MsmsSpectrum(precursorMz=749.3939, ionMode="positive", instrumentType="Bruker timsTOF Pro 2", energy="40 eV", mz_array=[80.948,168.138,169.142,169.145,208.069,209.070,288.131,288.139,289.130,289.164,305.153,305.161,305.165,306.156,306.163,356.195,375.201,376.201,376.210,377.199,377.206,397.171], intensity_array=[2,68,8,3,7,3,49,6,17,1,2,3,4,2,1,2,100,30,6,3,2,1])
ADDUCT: [2M+H]+
FORMULA: C17H25F3N4O2
FRAGMENTS: 208.069 C7H9F3N3O+; 168.138 C10H18NO+
SMILES: CCCC(=O)NC1CCC(N(C)C(=O)c2cnn(C)c2C(F)(F)F)CC1
